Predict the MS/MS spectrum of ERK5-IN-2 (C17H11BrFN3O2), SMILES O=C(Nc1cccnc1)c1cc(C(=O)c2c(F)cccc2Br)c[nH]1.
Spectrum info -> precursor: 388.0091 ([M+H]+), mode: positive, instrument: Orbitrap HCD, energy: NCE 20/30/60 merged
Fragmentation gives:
1) (68.0491, 4) "C4H6N+"
2) (95.0600, 100) "C5H7N2+"
3) (121.0393, 11) "C6H5N2O+"
4) (200.9347, 7) "C7H3BrFO+"
5) (388.0095, 10) "C17H12BrFN3O2+"
